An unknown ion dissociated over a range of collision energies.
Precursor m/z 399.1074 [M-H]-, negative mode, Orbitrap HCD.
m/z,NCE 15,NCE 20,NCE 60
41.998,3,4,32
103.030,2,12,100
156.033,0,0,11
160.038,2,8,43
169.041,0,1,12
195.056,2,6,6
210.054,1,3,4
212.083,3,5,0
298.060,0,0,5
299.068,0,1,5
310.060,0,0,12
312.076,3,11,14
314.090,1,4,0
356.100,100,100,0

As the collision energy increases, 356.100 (C19H13F3N3O-) gives way to 103.030 (C6H3N2-) as the dominant ion.
Question: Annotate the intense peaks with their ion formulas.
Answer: 356.100 C19H13F3N3O-, 312.076 C17H9F3N3-, 310.060 C17H7F3N3-, 160.038 C7H5F3N-, 103.030 C6H3N2-, 41.998 CNO-
Question: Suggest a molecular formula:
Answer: C20H15F3N4O2
Question: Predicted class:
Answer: Benzene and substituted derivatives / Trifluoromethylbenzenes
Question: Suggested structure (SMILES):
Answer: c1(C2NC(=O)N(c3cccc(C(F)(F)F)c3)C(C)=C2C(C)=O)ccc(C#N)nc1
